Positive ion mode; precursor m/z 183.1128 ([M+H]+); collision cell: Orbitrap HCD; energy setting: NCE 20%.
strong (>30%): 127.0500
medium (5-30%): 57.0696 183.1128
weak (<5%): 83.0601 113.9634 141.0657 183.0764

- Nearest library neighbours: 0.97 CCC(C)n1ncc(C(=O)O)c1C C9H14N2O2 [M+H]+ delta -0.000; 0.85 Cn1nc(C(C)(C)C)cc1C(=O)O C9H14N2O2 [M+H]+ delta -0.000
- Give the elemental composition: C9H14N2O2
- Major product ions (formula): 127.0500 C5H7N2O2+, 57.0696 C4H9+
- Connectivity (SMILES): CC(C)(C)n1cc(C(=O)O)c(C)n1
